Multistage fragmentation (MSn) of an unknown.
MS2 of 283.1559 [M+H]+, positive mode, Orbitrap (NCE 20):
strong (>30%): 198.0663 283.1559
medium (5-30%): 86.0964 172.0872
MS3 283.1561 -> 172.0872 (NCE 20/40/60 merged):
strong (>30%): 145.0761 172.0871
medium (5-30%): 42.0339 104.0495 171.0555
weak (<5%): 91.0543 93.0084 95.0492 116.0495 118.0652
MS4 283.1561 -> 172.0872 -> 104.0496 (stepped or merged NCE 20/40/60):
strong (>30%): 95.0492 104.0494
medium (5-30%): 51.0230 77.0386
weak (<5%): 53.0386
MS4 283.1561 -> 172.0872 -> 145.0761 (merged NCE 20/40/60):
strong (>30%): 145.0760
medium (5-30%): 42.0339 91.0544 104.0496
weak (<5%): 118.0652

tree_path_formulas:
C16H19N4O+ -(C6H9NO)-> C10H10N3+ -(CHN)-> C9H9N2+
1. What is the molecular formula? C16H18N4O
2. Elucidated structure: c1(-c2ncc(NC(=O)NC3(C)CCC3)cn2)ccccc1
